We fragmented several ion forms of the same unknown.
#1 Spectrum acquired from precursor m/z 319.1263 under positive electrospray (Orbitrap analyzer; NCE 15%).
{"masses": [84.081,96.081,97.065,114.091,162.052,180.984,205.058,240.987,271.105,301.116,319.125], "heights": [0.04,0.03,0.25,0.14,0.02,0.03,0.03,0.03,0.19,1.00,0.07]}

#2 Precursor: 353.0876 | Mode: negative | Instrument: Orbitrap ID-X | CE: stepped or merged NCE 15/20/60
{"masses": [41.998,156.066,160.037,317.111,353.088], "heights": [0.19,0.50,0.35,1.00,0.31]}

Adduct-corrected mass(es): 318.1190 from 319.1263 as [M+H]+, 318.1182 from 353.0876 as [M+Cl]-.
Formula	C14H17F3N2O3
Fragments	from the [M+Cl]- precursor, 317.111 C14H16F3N2O3-, 160.037 C7H5F3N-, 156.066 C7H10NO3-, 41.998 CNO-
Smiles	O=C(NCC1(O)CCOCC1)Nc1ccccc1C(F)(F)F
